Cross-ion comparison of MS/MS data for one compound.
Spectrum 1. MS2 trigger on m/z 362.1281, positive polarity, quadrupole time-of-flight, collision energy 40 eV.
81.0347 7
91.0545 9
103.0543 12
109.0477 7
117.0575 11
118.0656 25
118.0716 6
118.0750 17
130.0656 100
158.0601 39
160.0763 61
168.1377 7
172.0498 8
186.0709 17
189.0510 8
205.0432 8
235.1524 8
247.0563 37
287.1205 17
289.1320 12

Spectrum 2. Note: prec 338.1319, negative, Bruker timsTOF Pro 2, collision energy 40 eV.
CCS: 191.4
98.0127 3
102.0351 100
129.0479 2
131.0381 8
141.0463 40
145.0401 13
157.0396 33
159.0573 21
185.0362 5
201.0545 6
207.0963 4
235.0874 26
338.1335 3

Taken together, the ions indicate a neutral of 339.1389 from 362.1281 as [M+Na]+; 339.1392 from 338.1319 as [M-H]-.
- Formula: C19H18FN3O2
- Major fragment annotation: from the [M-H]- precursor, 157.0396 C9H5N2O-; 145.0401 C8H5N2O-; 141.0463 C9H5N2-; 131.0381 C8H5NO-; 102.0351 C7H4N-
- Which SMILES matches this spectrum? CC(C)(NC(=O)CNC(=O)c1ccc(C#N)cc1)c1ccc(F)cc1
- What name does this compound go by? 2-[(4-cyanophenyl)formamido]-N-[2-(4-fluorophenyl)propan-2-yl]acetamide
